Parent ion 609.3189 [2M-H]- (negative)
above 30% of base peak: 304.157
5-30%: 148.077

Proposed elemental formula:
C17H23NO4
Which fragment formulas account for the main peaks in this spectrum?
304.157 C17H22NO4-; 148.077 C9H10NO-
Groups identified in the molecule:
carboxylic acid, amide, benzene ring
Predicted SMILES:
Cc1ccc(C)c(C(=O)NCC(C(=O)O)C2CCOCC2)c1
Name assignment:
3-[(2,5-dimethylphenyl)formamido]-2-(oxan-4-yl)propanoic acid
Which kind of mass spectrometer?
Bruker timsTOF Pro 2
CE:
20/40/60 eV combined
Collision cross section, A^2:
243.3
